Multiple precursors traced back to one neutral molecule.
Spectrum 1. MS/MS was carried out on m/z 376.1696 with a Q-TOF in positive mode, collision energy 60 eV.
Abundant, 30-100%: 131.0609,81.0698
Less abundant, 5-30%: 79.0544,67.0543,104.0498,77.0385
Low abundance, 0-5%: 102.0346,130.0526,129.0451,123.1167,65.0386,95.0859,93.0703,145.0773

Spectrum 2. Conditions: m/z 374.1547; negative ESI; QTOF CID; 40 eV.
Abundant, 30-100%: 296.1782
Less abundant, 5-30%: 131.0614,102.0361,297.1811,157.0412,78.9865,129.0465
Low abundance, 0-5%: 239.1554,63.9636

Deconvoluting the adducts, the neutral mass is 375.1623 from 376.1696 as [M+H]+; 375.1620 from 374.1547 as [M-H]-.
Chemical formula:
C19H25N3O3S
Which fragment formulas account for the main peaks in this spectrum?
from the [M+H]+ precursor, 131.0609 C8H7N2+; 104.0498 C7H6N+; 81.0698 C6H9+; 79.0544 C6H7+; 67.0543 C5H7+
Annotation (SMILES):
CC(NC(=O)CN(c1cccc(C#N)c1)S(C)(=O)=O)C1CC2CCC1C2
